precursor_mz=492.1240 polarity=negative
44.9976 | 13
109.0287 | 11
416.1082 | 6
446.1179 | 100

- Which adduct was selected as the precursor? [M+HCOO]-
- If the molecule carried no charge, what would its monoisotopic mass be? 447.1253
- Formula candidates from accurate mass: C11H26ClF3N5O6P (-0.8 ppm), C13H26N3O12P (+0.9 ppm), C24H21N3O4S (+1.2 ppm), C20H28F2NO2PS2 (-2.1 ppm), C18H24Cl2FN5O3 (+4.0 ppm); 127 CHNOPSFCl formulas within 5 ppm
- Which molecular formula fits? C24H21N3O4S
- Detected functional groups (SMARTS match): amide; lactam; benzene ring; pyridine
- Enter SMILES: CCN1C(=O)c2cccnc2Sc2cc(CNC(=O)C3COc4ccccc4O3)ccc21
- MS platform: Orbitrap ID-X
- Collision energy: 15% (normalized)
